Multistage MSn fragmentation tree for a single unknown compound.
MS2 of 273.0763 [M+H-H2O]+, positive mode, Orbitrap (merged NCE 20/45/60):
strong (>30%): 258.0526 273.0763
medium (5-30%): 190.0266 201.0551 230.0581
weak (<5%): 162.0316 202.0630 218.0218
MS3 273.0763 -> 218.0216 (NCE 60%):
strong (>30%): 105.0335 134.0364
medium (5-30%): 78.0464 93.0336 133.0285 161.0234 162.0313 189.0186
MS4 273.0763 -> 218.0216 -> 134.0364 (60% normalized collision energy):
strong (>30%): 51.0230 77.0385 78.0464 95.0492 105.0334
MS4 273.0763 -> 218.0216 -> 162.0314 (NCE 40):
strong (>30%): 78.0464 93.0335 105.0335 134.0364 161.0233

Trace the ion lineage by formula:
C15H13O5+ -(C4H7)-> C11H6O5+ -(C2O2)-> C9H6O3+
FORMULA	C15H14O6
NAME	O8-Demethylfonsecin B
SMILES	COc1cc(O)cc2cc3c(c(O)c12)C(=O)CC(C)(O)O3
